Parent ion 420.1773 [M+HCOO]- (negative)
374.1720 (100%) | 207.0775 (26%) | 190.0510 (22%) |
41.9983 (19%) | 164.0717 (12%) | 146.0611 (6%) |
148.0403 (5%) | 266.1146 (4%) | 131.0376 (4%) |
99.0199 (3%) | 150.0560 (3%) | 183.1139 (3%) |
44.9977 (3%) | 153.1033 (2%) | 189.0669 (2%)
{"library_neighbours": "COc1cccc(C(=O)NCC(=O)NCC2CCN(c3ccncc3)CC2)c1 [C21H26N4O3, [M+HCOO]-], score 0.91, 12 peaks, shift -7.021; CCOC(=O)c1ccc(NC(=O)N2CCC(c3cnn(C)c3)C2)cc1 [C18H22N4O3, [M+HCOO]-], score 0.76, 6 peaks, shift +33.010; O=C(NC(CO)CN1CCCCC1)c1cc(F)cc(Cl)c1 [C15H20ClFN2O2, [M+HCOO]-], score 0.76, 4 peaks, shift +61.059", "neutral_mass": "375.1794", "candidate_formulas": "C19H25N3O5 (-0.9 ppm), C10H27FN7O5P (-1.2 ppm), C14H26ClN7O3 (+1.4 ppm), C16H26FN3O6 (-3.9 ppm), C18H28F2NO3P (+4.3 ppm); 33 CHNOPSFCl formulas within 5 ppm", "formula": "C19H25N3O5", "diagnostic_ions": "41.9983 = cyanate", "rdbe": "9", "smiles": "C1CC(=O)NC(C2CCCO2)C1NC(=O)CNC(=O)c1cccc(OC)c1", "instrument": "Orbitrap ID-X, MSn scans merged into one pseudo-MS2", "collision_energy": "stepped or merged NCE 15/20/40/60"}
